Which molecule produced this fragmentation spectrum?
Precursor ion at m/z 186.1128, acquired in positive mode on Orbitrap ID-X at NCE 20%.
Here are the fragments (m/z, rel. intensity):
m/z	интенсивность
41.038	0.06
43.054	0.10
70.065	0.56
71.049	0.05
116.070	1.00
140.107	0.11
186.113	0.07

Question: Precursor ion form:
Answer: [M+H]+
Question: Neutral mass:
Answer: 185.1052
Question: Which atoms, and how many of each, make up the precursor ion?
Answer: C9H16NO3+
Question: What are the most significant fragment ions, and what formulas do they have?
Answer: 140.107 C8H14NO+, 116.070 C5H10NO2+, 70.065 C4H8N+, 43.054 C3H7+, 41.038 C3H5+
Question: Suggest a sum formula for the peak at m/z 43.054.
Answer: C3H7+
Question: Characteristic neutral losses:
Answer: CH2O2 (formic acid (or H2O + CO)) to 140.107
Question: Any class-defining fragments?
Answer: 70.065 = pyrrolinium (proline/pyrrolidine immonium)
Question: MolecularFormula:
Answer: C9H15NO3
Question: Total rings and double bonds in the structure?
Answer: 3
Question: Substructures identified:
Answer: carboxylic acid, amide, pyrrolidine
Question: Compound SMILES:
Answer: CC(C)C(=O)N1CCCC1C(=O)O
